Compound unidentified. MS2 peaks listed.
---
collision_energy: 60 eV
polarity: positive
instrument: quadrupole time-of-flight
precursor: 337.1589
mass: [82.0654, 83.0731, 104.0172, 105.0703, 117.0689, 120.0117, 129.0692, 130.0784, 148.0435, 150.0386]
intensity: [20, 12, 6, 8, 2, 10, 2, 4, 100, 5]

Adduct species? [M+H]+
Formula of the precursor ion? C17H25N2O3S+
Dominant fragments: 148.0435 C5H10NO2S+; 120.0117 C3H6NO2S+; 105.0703 C8H9+; 83.0731 C5H9N+; 82.0654 C5H8N+
Deduce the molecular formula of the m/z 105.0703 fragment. C8H9+
From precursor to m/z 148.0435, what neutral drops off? C12H15NO
Formula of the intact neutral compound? C17H24N2O3S
Top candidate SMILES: N1(C(=O)CN2CCS(=O)(=O)CC2)CCCC1c1cccc(C)c1
